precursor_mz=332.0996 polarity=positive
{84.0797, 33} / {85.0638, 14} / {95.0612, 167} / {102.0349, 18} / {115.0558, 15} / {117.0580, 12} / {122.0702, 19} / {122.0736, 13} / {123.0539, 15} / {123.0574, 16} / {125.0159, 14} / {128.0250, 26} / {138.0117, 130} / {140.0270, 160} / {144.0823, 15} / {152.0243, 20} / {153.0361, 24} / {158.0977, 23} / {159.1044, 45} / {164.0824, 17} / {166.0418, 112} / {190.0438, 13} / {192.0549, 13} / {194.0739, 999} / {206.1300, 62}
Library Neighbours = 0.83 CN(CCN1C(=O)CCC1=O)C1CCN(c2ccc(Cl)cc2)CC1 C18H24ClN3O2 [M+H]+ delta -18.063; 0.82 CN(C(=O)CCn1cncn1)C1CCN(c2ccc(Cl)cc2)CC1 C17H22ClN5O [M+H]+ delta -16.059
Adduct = [M+Na]+
Neutral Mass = 309.1089
Candidate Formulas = C12H15F4N3O2 (+1.1 ppm), C15H14F3N3O (+4.8 ppm), C7H18F3N5O3S (+6.9 ppm), C12H21ClFN3OS (+8.4 ppm); 40 CHNOPSFCl formulas within 10 ppm
Formula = C15H14F3N3O
Precursor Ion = C15H14F3N3NaO+
Smiles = FC(F)(F)c1ccc(N(CC)C(=O)c2ccnc(C)n2)cc1
Name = N-ethyl-2-methyl-N-[4-(trifluoromethyl)phenyl]pyrimidine-4-carboxamide
Instrument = Bruker timsTOF Pro 2
Collision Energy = 40 eV
Ccs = 180.3
